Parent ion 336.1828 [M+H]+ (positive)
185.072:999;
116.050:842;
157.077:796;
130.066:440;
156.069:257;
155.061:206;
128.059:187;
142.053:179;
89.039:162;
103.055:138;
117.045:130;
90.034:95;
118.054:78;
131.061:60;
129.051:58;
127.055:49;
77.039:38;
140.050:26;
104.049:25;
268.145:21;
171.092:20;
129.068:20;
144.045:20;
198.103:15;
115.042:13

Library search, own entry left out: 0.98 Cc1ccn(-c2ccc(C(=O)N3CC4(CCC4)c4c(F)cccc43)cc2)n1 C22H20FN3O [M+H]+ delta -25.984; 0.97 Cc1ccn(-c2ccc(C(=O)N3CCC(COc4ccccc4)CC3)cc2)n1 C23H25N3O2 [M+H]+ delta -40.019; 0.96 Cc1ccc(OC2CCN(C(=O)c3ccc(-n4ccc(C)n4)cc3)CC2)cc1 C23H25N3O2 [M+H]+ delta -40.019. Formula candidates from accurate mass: C16H30FNOS2 (+0.7 ppm), C19H21N5O (+2.7 ppm), C15H29NO5S (-3.3 ppm), C11H25F4N5S (-3.4 ppm), C16H31ClNO2P (-7.7 ppm); 26 CHNOPSFCl formulas within 10 ppm. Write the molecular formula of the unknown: C19H21N5O. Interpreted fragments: 185.072 C11H9N2O+, 157.077 C10H9N2+, 156.069 C10H8N2+, 130.066 C9H8N+, 116.050 C8H6N+. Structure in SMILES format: Cc1ccnn1-c1ccc(C(=O)N2CCCC2Cn2cccn2)cc1. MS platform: Bruker timsTOF Pro 2. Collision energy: 60 eV. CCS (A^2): 187.2.
